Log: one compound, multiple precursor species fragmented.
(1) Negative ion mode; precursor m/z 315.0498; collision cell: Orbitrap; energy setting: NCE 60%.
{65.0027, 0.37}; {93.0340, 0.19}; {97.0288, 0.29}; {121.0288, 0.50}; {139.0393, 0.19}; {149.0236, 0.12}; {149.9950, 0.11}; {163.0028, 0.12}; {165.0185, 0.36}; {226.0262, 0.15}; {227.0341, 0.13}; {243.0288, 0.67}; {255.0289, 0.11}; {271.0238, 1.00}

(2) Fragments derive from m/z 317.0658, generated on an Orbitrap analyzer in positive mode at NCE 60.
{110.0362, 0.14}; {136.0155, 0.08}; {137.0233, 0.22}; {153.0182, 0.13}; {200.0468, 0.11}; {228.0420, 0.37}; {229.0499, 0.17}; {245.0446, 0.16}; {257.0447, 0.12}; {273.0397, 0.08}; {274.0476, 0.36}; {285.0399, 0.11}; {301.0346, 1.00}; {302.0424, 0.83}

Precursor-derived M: 316.0571 from 315.0498 as [M-H]-, 316.0585 from 317.0658 as [M+H]+.
Formula	C16H12O7
Fragments	from the [M+H]+ precursor, 302.0424 C15H10O7+, 301.0346 C15H9O7+, 274.0476 C14H10O6+, 153.0182 C7H5O4+, 110.0362 C6H6O2+
Smiles	COc1cc(O)cc2oc(-c3ccc(O)c(O)c3)c(O)c(=O)c12
Name	Azaleatin
